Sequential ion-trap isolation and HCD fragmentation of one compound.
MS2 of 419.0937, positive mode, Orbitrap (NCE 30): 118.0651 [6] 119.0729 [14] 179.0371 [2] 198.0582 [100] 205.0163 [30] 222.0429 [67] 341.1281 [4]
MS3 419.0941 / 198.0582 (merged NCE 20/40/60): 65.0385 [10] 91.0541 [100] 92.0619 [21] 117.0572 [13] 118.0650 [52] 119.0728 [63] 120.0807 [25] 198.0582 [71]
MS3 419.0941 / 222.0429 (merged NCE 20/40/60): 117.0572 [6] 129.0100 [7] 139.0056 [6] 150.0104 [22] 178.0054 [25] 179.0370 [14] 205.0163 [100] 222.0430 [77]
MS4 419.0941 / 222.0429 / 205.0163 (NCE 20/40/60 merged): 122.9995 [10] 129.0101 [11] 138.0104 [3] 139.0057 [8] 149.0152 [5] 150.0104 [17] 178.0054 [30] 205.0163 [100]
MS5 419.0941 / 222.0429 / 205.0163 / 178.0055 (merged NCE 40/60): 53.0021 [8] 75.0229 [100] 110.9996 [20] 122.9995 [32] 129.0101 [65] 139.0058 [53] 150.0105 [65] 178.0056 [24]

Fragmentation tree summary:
C19H20ClN4O3S+, minus C10H8ClN3O gives C9H12NO2S+
C19H20ClN4O3S+, minus C9H11NO2S gives C10H9ClN3O+, minus H3N gives C10H6ClN2O+, minus CHN gives C9H5ClNO+
{"adduct": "[M+H]+", "formula": "C19H19ClN4O3S", "smiles": "c1(C(=O)NC(C)c2cccc(NS(C)(=O)=O)c2)cn[nH]c1-c1ccc(Cl)cc1"}
